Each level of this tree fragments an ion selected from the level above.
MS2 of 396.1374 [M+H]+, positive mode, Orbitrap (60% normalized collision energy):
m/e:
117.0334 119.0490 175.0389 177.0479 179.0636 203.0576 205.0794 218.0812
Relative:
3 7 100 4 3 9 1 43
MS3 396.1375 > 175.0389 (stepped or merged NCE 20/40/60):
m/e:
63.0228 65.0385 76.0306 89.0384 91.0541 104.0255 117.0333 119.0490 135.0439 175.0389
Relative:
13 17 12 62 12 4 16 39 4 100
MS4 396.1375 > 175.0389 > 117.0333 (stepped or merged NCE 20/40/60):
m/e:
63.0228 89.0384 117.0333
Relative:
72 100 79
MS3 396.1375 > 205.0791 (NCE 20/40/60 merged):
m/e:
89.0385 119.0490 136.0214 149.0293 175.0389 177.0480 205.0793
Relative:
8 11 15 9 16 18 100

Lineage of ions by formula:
C21H22N3O3S+ -(C11H15N3S)-> C10H7O3+ -(C2H2O2)-> C8H5O+
C21H22N3O3S+ -(C10H9NO3)-> C11H13N2S+
Formula	C21H21N3O3S
Smiles	COc1cccc2cc(C(=O)NCCn3nc(C)c(-c4ccsc4)c3C)oc12
